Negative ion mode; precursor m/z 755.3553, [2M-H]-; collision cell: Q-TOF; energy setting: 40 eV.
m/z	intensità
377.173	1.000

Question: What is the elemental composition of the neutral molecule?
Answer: C20H22N6O2
